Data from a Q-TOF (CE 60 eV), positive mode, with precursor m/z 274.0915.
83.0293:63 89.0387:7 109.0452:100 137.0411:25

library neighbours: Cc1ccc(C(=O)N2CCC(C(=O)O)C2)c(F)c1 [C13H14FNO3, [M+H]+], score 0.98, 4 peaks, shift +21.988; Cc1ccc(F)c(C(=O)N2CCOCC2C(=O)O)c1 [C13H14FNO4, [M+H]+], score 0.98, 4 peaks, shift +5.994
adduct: [M+H]+
neutral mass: 273.0835
candidate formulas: C9H17F2NO4S (-1.5 ppm), C12H16FNO3S (+2.7 ppm), C10H18F3NS2 (+3.5 ppm), C12H19NO2S2 (-5.5 ppm), C11H19Cl2F2N (-7.5 ppm); 26 CHNOPSFCl formulas within 10 ppm
formula: C12H16FNO3S
smiles: CCS(=O)(=O)CCNC(=O)c1cc(C)ccc1F
name: N-[2-(ethanesulfonyl)ethyl]-2-fluoro-5-methylbenzamide
